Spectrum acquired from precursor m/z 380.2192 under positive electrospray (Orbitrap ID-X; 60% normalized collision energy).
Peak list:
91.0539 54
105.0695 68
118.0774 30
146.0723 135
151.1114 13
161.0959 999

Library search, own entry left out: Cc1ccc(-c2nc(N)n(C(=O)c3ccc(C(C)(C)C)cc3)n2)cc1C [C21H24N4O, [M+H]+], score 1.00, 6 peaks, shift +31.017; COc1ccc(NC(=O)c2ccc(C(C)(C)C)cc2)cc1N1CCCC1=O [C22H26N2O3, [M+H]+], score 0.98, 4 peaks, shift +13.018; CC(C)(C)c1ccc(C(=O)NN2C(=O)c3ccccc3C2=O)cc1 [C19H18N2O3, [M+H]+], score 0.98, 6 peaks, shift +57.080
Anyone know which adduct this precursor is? [M+H]+
Computed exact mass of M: 379.2121
Which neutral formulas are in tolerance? C20H25N7O (-0.4 ppm), C20H33N3S2 (+0.9 ppm), C17H34NO6P (-1.2 ppm), C19H29N3O5 (+3.2 ppm), C17H31F2N3O2S (+3.7 ppm); 21 CHNOPSFCl formulas within 5 ppm
What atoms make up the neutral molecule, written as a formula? C20H25N7O
Peak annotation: 161.0959 C11H13O+
Substructure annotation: amide, benzene ring, piperazine, pyrimidine
Best-matching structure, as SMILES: Cn1nnc2c(N3CCN(C(=O)c4ccc(C(C)(C)C)cc4)CC3)ncnc21
